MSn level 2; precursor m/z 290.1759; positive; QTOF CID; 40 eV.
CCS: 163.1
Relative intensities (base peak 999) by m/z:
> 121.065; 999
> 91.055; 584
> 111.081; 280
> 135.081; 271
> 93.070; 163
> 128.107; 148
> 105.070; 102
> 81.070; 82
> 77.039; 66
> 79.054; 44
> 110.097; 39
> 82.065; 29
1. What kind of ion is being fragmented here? [M+H]+
2. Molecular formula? C17H23NO3
3. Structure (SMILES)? COc1ccccc1CCC(=O)NC1CC12CCOCC2
